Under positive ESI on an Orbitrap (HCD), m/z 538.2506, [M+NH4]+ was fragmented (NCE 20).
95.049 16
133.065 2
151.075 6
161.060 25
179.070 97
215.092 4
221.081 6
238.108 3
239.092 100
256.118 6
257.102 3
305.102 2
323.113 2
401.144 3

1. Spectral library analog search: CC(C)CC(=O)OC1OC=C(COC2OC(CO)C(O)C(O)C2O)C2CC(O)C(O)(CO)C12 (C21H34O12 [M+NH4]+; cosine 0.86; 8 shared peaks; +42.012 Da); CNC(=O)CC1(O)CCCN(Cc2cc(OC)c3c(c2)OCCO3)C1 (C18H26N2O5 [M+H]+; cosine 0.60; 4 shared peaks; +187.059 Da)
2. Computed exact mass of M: 520.2156
3. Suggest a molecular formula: C23H36O13
4. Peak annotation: 239.092 C12H15O5+, 221.081 C12H13O4+, 215.092 C10H15O5+, 179.070 C10H11O3+, 161.060 C10H9O2+, 151.075 C9H11O2+, 95.049 C6H7O+
5. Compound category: Terpene glycosides
6. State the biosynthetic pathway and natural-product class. Terpenoids; Monoterpenoids; Iridoids monoterpenoids
7. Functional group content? ester; alcohol; glycoside
8. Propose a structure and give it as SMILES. C1(O)C(O)C(CO)OC(OCC2=COC(OC(=O)CC(C)C)C3C2CC(O)C3(O)COC(C)=O)C1O
9. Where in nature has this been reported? Viburnum suspensum
